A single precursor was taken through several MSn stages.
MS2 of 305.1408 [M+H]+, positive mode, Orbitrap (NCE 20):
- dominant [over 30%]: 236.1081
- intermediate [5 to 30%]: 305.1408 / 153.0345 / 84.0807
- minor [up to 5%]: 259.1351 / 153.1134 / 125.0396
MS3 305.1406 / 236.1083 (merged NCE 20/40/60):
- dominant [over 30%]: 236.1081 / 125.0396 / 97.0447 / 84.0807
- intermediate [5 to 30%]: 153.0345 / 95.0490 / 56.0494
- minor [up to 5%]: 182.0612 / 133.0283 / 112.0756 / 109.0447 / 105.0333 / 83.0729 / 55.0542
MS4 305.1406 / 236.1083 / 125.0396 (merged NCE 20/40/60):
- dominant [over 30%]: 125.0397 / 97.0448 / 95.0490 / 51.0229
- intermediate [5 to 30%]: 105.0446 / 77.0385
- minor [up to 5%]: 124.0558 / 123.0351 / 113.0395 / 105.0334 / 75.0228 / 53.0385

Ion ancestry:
C15H18FN4O2+, minus C2H3N3 gives C13H15FNO2+, minus C6H9NO gives C7H6FO+
Question: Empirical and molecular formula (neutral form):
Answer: C15H17FN4O2
Question: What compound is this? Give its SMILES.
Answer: O=C(O)C(c1ccccc1F)N1CCCC(n2cncn2)C1
